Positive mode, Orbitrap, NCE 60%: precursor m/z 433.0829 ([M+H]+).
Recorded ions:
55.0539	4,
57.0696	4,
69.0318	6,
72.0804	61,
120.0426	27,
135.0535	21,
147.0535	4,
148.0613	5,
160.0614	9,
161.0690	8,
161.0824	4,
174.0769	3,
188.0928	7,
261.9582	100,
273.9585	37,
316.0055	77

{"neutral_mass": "432.0771", "precursor_ion": "C14H22IN6O2+", "formula": "C14H21IN6O2", "rdbe": "7", "smiles": "CC(C)(C)OC(=O)NCCCCn1nc(I)c2c(N)ncnc21", "name": "tert-Butyl (4-(4-amino-3-iodo-1H-pyrazolo[3,4-d]pyrimidin-1-yl)butyl)carbamate"}
